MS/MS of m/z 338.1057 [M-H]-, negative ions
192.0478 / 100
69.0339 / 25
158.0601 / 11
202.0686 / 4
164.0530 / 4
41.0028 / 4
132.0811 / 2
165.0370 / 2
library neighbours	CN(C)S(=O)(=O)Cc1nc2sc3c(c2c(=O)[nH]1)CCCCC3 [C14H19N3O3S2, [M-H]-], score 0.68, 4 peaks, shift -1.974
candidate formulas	C11H21F4NO4S (+0.7 ppm), C16H21NO5S (-3.1 ppm), C12H17F4N5S (-3.3 ppm); 33 CHNOPSFCl formulas within 5 ppm
formula	C16H21NO5S
smiles	COC(=O)c1c(NC(=O)CCCC(=O)O)sc2c1CCCCC2
instrument	Orbitrap ID-X
collision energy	60% (normalized)
